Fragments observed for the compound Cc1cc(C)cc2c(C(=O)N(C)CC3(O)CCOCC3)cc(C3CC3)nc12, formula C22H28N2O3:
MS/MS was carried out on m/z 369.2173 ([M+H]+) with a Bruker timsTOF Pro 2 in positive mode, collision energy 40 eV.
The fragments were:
181.0893=3% 196.1131=14% 197.1205=25% 198.1279=15% 214.1233=6% 224.1075=14% 242.1184=3% 255.1495=4% 269.1654=5% 282.1857=2% 321.1971=3% 323.2119=2% 351.2075=5% 369.2173=100%
